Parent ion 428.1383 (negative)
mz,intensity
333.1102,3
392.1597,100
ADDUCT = [M+Cl]-
FORMULA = C22H23N3O4
FRAGMENTS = 392.1597 C22H22N3O4-
CLASS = Organoheterocyclic compounds > Diazanaphthalenes > Benzodiazines
SMILES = C#Cc1cccc(Nc2ncnc3cc(OCCOC)c(OCCOC)cc23)c1
NAME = Erlotinib
INSTRUMENT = Orbitrap ID-X
COLLISION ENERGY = 20% (normalized)
